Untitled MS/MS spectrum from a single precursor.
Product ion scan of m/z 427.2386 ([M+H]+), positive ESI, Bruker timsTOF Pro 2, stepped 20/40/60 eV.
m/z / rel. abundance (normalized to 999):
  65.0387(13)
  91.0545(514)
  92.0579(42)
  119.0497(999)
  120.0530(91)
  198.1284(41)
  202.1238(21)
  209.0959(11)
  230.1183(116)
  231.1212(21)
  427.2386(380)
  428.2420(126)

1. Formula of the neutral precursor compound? C28H30N2O2
2. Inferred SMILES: C1CN(C(=O)c2ccccc2C)CCC1C(=O)N(Cc1ccccc1)c1cccc(C)c1
